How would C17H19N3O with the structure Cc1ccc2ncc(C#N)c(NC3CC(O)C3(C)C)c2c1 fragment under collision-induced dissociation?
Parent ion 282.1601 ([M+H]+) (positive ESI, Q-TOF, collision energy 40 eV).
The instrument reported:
79.0548 3 C6H7+
81.0705 4 C6H9+
130.0655 4
142.0545 4
157.0761 4 C10H9N2+
169.0646 3
183.0886 14
184.0872 100 C11H10N3+
210.1028 6 C13H12N3+
